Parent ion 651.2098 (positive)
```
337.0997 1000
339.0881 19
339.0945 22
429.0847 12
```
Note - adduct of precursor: [2M+Na]+
Formula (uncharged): C14H19FN2O3S
Instrument: Bruker timsTOF Pro 2
Which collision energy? 20 eV
CCS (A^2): 235.8
